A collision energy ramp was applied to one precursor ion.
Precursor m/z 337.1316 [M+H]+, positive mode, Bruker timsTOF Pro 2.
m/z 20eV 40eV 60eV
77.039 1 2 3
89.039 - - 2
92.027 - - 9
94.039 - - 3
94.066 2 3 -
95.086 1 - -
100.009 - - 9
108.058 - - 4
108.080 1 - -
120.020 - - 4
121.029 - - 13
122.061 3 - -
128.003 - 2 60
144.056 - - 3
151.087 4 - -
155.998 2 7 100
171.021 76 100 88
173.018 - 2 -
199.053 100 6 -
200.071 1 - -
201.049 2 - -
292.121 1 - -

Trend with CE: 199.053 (C10H12ClO2+) dominant early, 155.998 (C7H5ClO2+) dominant late.
{"fragments": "199.053 C10H12ClO2+, 171.021 C8H8ClO2+, 155.998 C7H5ClO2+, 128.003 C6H5ClO+, 121.029 C7H5O2+", "formula": "C17H21ClN2O3", "name": "N-[(3-chloro-4-ethoxy-5-methoxyphenyl)methyl]-1-cyanocyclopentane-1-carboxamide", "smiles": "CCOc1c(Cl)cc(CNC(=O)C2(C#N)CCCC2)cc1OC"}
